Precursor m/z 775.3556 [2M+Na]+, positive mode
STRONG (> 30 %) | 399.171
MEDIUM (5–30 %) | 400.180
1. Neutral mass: 376.1821
2. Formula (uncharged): C20H28N2O3S
3. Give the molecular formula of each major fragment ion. 399.171 C20H28N2NaO3S+
4. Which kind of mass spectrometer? Bruker timsTOF Pro 2
5. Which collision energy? stepped 20/40/60 eV
6. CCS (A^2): 279.0
